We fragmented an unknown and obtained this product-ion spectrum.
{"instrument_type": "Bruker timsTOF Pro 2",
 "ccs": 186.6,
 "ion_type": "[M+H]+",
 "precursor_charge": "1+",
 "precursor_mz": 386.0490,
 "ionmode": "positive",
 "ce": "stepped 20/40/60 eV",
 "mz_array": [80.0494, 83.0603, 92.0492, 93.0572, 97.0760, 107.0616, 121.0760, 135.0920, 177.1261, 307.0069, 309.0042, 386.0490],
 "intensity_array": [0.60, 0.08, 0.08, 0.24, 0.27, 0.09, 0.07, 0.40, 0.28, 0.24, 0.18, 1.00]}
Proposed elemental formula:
C16H17Cl2N3O2S
Suggested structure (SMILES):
O=S(=O)(c1c(Cl)cccc1Cl)N1CCN(Cc2ccncc2)CC1
